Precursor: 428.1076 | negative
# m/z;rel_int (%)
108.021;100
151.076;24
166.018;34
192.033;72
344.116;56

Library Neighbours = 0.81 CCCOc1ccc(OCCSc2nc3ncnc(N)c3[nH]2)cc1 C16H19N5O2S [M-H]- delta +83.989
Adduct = [M+Cl]-
Candidate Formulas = C15H24FN3O6S (+3.1 ppm), C23H23NO3S (-4.2 ppm), C18H20F5NO3 (+4.7 ppm), C24H21F2NS (+4.9 ppm); 64 CHNOPSFCl formulas within 5 ppm
Formula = C23H23NO3S
Smiles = c1(-c2ccc(C(=O)NCC3(O)CCCc4cc(OC)ccc43)cc2)ccsc1
Name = N-[(1-hydroxy-6-methoxy-1,2,3,4-tetrahydronaphthalen-1-yl)methyl]-4-(thiophen-3-yl)benzamide
Instrument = Orbitrap ID-X
Collision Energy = NCE 15/20/60 merged
